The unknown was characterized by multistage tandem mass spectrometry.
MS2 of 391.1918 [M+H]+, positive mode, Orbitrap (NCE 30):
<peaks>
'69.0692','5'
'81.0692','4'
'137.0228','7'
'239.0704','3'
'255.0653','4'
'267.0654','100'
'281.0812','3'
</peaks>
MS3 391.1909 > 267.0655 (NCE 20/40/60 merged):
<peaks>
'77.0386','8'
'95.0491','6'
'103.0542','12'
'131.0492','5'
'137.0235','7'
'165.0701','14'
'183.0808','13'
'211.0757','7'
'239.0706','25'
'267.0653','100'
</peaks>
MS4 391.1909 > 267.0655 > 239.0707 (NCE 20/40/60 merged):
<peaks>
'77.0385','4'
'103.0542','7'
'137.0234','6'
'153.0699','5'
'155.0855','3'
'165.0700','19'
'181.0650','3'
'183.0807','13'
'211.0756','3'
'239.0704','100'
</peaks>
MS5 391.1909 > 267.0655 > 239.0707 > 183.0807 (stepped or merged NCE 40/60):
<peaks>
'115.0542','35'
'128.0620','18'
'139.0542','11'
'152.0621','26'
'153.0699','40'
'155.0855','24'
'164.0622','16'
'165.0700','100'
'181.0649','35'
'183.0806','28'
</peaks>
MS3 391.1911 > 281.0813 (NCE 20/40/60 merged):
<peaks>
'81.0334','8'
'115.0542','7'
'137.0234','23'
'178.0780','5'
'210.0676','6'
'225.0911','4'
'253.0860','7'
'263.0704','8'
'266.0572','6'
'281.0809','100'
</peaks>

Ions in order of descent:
C25H27O4+ -(C9H16)-> C16H11O4+ -(CO)-> C15H11O3+ -(C2O2)-> C13H11O+
MolecularFormula:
C25H26O4
Is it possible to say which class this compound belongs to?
Isoflavonoids / Isoflav-2-enes
Any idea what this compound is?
Corylifol A
What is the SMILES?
c1cc(-c2coc3cc(O)ccc3c2=O)cc(CC=C(C)CCC=C(C)C)c1O
